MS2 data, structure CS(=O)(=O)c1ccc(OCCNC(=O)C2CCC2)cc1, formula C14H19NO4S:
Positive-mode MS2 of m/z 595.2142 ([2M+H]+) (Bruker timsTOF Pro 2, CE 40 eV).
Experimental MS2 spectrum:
m/z	Relative intensity %
83.0494	25
216.0695	76
216.0832	18
298.1116	100
Ion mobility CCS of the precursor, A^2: 222.2
